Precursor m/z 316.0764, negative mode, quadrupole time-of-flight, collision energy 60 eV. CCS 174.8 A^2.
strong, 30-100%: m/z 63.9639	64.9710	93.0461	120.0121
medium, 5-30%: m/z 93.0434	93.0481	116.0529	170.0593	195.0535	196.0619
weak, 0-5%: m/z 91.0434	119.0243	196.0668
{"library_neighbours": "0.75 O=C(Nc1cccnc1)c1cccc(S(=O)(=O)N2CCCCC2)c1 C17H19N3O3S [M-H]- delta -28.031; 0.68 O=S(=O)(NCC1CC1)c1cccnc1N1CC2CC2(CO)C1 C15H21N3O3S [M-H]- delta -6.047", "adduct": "[M-H]-", "candidate_formulas": "C9H14F3N3O6 (+0.7 ppm), C15H15N3O3S (+0.8 ppm), C10H18F3N3OS2 (-2.1 ppm), C13H17FNO5P (+2.6 ppm), C15H18ClF2NS (+6.4 ppm); 61 CHNOPSFCl formulas within 10 ppm", "formula": "C15H15N3O3S", "fragments": "196.0668 C9H12N2OS-; 196.0619 C12H8N2O-; 195.0535 C12H7N2O-; 120.0121 C3H6NO2S-; 93.0461 C5H5N2-; 91.0434 C6H5N-; 64.9710 HO2S-; 63.9639 O2S-", "smiles": "C=CCNS(=O)(=O)c1cccc(C(=O)Nc2ccncc2)c1", "name": "3-[(prop-2-en-1-yl)sulfamoyl]-N-(pyridin-4-yl)benzamide"}
